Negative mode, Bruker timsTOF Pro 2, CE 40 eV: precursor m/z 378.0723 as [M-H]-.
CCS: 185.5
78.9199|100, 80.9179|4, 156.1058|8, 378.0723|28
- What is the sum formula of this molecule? C18H22BrNO3
- What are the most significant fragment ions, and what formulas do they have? 78.9199 Br-
- Substructure-indicative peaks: 78.9199 = bromide
- Contained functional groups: carboxylic acid, amide, benzene ring, piperidine, aryl bromide
- What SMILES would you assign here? O=C(O)CCC1CCCN(C(=O)C2CC2c2ccc(Br)cc2)C1
